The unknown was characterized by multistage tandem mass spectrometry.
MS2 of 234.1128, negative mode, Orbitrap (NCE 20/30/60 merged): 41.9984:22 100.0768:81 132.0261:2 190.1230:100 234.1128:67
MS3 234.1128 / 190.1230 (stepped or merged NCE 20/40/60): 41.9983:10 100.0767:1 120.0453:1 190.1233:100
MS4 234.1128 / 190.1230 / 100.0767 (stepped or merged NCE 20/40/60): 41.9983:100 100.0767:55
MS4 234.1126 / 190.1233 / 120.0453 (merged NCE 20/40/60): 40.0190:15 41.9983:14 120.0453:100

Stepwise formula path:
C13H16NO3-, minus CO2 gives C12H16NO-, minus C7H6 gives C5H10NO-
C13H16NO3-, minus CO2 gives C12H16NO-, minus C5H10 gives C7H6NO-
Which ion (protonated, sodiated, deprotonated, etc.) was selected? [M-H]-. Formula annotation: C13H17NO3. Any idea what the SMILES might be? CC(C)(C)C(=O)NCc1ccc(C(=O)O)cc1. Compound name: 4-[(2,2-DIMETHYLPROPANAMIDO)METHYL]BENZOIC ACID.
